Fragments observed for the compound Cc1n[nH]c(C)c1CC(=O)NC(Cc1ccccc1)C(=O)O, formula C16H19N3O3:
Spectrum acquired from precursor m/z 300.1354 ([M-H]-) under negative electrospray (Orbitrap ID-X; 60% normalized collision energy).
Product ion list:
mz[41.998]=23 CNO-
mz[72.009]=51 C2H2NO2-
mz[91.055]=9 C7H7-
mz[137.071]=2 C7H9N2O-
mz[147.045]=100 C9H7O2-
mz[164.071]=25 C9H10NO2-
